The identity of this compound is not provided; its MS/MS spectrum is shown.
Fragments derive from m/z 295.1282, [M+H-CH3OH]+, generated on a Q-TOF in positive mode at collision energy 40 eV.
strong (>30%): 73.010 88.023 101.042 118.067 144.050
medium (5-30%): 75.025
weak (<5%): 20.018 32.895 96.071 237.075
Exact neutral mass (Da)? 326.1464
Calculated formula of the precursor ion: C15H20FN2OS+
What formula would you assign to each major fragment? 144.050 C6H10NOS+, 101.042 C5H9S+, 88.023 C3H6NS+, 73.010 C3H5S+
The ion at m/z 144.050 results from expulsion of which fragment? C9H10FN
Which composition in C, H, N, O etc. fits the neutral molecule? C16H23FN2O2S
RDBE: 6
Anyone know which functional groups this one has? methoxy, urea, thioether, benzene ring, aryl fluoride
Putative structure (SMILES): COC(c1ccccc1F)C(C)NC(=O)N1CCCSCC1
Can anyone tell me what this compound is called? N-[1-(2-fluorophenyl)-1-methoxypropan-2-yl]-1,4-thiazepane-4-carboxamide
